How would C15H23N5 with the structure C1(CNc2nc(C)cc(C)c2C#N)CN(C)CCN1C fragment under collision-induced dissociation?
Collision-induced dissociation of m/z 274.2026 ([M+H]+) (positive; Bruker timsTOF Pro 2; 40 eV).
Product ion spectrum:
70.065|32.7 "C4H8N+", 72.081|13.0 "C4H10N+", 82.065|41.0 "C5H8N+", 84.081|83.6 "C5H10N+", 96.081|15.5 "C6H10N+", 97.076|9.0 "C5H9N2+", 112.100|18.2 "C6H12N2+", 113.107|8.5 "C6H13N2+", 127.124|25.7 "C7H15N2+", 131.061|12.1 "C8H7N2+", 133.077|7.4 "C8H9N2+", 160.088|10.3 "C9H10N3+", 171.080|6.9 "C10H9N3+", 174.103|12.4 "C10H12N3+", 186.103|100.0 "C11H12N3+"
Collision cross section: 165.7
